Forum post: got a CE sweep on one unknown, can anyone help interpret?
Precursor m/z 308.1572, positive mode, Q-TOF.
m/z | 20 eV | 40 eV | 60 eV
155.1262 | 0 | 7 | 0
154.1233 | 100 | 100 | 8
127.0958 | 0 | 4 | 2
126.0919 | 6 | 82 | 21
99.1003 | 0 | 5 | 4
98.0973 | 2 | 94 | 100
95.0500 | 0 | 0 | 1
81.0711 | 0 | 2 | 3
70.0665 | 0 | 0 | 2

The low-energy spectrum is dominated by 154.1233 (C9H16NO+), the high-energy spectrum by 98.0973 (C6H12N+).
Question: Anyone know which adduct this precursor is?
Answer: [M+H]+
Question: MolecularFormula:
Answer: C16H19F2N3O
Question: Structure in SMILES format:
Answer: C1CCCCN(CCCNc2c(F)cc(C#N)cc2F)C1=O
